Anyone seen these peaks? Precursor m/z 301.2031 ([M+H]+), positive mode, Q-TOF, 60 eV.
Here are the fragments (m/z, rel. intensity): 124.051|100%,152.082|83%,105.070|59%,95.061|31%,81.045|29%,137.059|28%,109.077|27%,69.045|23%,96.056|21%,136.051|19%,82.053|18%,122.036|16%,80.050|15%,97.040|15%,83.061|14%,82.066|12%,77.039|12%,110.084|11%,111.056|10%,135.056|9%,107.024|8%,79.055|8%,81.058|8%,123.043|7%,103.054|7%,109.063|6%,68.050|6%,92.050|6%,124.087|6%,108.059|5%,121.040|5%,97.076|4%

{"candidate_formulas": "C17H24N4O (+2.7 ppm), C17H32S2 (+4.3 ppm), C14H28N4OS (-8.5 ppm); 11 CHNOPSFCl formulas within 10 ppm", "formula": "C17H24N4O", "groups": "urea; benzene ring; pyrazole", "smiles": "C(C)c1nn(C)cc1NC(=O)NC(C)(C)c1ccccc1C", "name": "3-(3-ethyl-1-methyl-1H-pyrazol-4-yl)-1-[2-(2-methylphenyl)propan-2-yl]urea"}
